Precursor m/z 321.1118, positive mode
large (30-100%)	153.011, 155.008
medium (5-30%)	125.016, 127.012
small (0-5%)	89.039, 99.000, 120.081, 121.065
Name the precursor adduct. [M+H]+. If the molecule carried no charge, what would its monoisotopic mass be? 320.1040. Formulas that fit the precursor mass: C15H17ClN4O2 (+1.6 ppm), C14H17N4O3P (+2.2 ppm), C15H25ClOS2 (+3.1 ppm), C13H13F5N4 (-4.7 ppm), C8H13F5N6O2 (+7.8 ppm); 69 CHNOPSFCl formulas within 10 ppm. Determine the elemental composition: C15H17ClN4O2. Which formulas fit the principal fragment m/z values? 153.011 C8H6ClO+, 125.016 C7H6Cl+, 89.039 C7H5+. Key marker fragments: 125.016 = chlorobenzyl. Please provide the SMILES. Cc1ccc(C(=O)N2CCCCC2c2nc(=O)[nH][nH]2)c(Cl)c1. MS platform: Bruker timsTOF Pro 2. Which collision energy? 40 eV. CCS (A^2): 171.1.
